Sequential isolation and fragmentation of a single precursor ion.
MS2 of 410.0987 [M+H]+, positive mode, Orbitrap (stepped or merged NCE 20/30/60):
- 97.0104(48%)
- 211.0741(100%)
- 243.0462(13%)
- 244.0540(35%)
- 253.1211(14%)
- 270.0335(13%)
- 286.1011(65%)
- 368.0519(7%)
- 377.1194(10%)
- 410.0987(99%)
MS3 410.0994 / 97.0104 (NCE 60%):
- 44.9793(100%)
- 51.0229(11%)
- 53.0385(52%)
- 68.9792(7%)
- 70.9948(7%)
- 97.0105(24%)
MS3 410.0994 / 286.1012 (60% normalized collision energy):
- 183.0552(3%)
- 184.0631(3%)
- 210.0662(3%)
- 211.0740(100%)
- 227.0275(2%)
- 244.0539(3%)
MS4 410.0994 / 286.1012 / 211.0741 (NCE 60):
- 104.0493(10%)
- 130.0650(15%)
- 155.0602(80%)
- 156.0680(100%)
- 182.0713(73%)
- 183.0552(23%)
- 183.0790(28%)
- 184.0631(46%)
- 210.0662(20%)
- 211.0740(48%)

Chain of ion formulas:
C21H20N3O2S2+, minus C16H15N3O2S gives C5H5S+
C21H20N3O2S2+, minus C6H4OS gives C15H16N3OS+
Formula	C21H19N3O2S2
Smiles	CC(C)N1C(=O)c2cccnc2Sc2cc(NC(=O)Cc3ccsc3)ccc21
